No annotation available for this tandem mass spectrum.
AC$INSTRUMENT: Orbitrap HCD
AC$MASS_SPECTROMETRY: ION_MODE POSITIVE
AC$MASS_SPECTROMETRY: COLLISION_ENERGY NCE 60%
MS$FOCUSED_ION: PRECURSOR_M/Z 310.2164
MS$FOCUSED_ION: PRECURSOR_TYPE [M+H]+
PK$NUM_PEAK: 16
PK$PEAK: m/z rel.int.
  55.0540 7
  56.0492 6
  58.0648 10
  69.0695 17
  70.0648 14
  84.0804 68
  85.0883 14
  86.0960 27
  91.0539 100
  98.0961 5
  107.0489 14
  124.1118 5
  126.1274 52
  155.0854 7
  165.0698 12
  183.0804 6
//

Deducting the [M+H]+ adduct from the precursor gives 310.2164 - 1.0073 = 309.2091 Da.
Of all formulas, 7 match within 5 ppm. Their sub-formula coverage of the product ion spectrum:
C21H27NO -0.5 ppm, 100%
C11H25F2N7O +0.8 ppm, 69%
C16H27F4N +3.8 ppm, 62%
C18H28FNO2 -4.2 ppm, 93%
C14H24FN7 +4.5 ppm, 89%
With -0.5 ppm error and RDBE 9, C21H27NO fits the fragments better than the alternatives.
Proposed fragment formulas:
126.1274 C8H16N+, loss of C13H12O
107.0489 C7H7O+, loss of C14H21N
91.0539 C7H7+, loss of C14H21NO; benzyl/tropylium
86.0960 C5H12N+, loss of C16H16O
85.0883 C5H11N+, loss of C16H17O
84.0804 C5H10N+, loss of C16H18O; tetrahydropyridinium (piperidine type)
69.0695 C5H9+, loss of C16H19NO
Substructure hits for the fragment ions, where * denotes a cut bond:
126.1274 *CC(C)N1CCCCC1
91.0539 *Cc1ccccc1
86.0960 *N1CCCCC1
85.0883 *N1CCCCC1
Based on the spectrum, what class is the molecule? Diphenylmethanes
Identified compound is Benproperine; C21H27NO; CC(COc1ccccc1Cc1ccccc1)N1CCCCC1
